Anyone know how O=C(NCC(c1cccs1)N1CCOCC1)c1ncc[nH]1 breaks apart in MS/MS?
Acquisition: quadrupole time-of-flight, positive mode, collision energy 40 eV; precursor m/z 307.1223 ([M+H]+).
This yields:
93.0578 : 5 C6H7N+; 95.0246 : 11 C4H3N2O+; 99.0269 : 9 C5H7S+; 126.0380 : 100 C6H8NS+; 152.0171 : 6 C7H6NOS+; 164.0410 : 7 C8H8N2S+; 202.0442 : 5 C10H8N3S+; 220.0547 : 6 C10H10N3OS+
